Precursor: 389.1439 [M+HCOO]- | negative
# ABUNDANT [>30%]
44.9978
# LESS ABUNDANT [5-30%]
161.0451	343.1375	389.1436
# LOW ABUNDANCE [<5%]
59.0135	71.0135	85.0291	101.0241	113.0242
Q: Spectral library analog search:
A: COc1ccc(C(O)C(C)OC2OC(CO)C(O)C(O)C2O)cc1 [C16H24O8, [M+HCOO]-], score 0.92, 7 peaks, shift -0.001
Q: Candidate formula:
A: C16H24O8
Q: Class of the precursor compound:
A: Organooxygen compounds / Carbohydrates and carbohydrate conjugates
Q: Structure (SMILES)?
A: COc1ccc(C(OC2OC(CO)C(O)C(O)C2O)C(C)O)cc1
Q: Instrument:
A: Orbitrap ID-X
Q: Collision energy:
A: merged NCE 15/20/60
